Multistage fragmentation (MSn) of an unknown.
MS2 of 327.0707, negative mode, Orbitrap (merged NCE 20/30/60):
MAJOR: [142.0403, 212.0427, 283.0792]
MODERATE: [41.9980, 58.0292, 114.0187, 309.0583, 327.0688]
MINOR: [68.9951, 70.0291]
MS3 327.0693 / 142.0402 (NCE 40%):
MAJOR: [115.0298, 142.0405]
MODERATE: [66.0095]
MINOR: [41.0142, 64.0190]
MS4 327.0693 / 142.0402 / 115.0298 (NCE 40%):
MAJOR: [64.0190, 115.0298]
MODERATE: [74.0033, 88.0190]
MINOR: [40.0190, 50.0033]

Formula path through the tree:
C13H10F3N4O3-, minus C5H6F3NO3 gives C8H4N3-, minus CHN gives C7H3N2-
1. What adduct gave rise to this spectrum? [M-H]-
2. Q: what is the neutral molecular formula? C13H11F3N4O3
3. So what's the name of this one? 3-carbamoyl-2-{[2-(trifluoromethyl)quinazolin-4-yl]amino}propanoic acid
4. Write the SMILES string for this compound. NC(=O)CC(Nc1nc(C(F)(F)F)nc2ccccc12)C(=O)O
